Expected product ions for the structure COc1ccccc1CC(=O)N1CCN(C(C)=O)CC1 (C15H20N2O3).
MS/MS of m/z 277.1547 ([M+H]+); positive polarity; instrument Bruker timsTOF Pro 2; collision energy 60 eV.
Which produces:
big peaks (> 30 %):
91.0548 [C7H7+]
mid-size peaks (5–30 %):
87.0921 [C4H11N2+]	121.0653 [C8H9O+]
small peaks (≤ 5 %):
93.0702 [C7H9+]
CCS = 164.0
